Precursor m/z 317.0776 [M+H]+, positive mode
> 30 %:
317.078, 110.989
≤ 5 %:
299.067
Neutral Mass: 316.0704
Formula: C16H16N2OS2
Fragments: 299.067 C16H15N2S2+; 110.989 C5H3OS+
Smiles: c1cc(CCCC)cc2sc(NC(=O)c3cccs3)nc12
Instrument: Orbitrap ID-X
Collision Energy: NCE 20%
